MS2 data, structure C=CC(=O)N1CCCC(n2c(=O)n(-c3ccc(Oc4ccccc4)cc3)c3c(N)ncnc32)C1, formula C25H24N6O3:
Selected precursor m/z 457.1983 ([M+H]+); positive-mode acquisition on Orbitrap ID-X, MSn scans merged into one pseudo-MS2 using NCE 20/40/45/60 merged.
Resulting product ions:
strong (>30%): 55.0177 [C3H3O+] 84.0805 [C5H10N+] 138.0911 [C8H12NO+]
medium (5-30%): 56.0493 [C3H6N+] 150.0410 [C5H4N5O+] 226.0724 [C11H8N5O+] 320.1143 [C17H14N5O2+] 457.1976 [C25H25N6O3+]
